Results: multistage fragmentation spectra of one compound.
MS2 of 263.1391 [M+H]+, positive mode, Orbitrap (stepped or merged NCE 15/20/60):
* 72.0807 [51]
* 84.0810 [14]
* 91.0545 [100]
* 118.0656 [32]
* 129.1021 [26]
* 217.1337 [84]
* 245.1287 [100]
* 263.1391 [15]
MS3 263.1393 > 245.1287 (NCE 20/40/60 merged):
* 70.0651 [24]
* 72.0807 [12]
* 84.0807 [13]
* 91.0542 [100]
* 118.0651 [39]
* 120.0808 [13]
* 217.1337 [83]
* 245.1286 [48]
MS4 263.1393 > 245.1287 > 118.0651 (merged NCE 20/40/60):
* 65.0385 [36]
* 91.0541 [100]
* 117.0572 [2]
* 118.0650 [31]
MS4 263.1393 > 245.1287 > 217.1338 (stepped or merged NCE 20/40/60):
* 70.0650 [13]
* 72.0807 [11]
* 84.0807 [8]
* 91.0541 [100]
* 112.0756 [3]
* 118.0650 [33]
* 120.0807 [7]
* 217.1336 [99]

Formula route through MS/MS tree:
C14H19N2O3+ -(H2O)-> C14H17N2O2+ -(C6H9NO2)-> C8H8N+
C14H19N2O3+ -(H2O)-> C14H17N2O2+ -(CO)-> C13H17N2O+
Formula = C14H18N2O3
Smiles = O=C(NCC(=O)N1CCCC1)C(O)c1ccccc1
